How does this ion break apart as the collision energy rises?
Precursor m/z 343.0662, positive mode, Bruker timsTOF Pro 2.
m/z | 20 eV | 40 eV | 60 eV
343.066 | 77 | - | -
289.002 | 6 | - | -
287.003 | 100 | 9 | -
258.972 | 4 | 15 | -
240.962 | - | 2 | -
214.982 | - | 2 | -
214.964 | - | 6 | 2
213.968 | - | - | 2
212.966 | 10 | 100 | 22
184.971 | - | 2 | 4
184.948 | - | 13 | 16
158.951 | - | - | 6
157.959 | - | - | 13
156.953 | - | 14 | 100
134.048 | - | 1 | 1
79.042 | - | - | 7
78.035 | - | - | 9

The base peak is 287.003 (C10H12BrN2O3+) when the collision energy is low and 156.953 (C5H4BrN+) when it is high.
Question: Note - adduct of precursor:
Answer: [M+H]+
Question: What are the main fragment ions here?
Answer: 287.003 C10H12BrN2O3+, 258.972 C8H8BrN2O3+, 212.966 C7H6BrN2O+, 184.948 C6H4BrNO+, 156.953 C5H4BrN+
Question: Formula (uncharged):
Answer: C14H19BrN2O3
Question: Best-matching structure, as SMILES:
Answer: CCOC(=O)CN(C(=O)c1ccncc1Br)C(C)(C)C
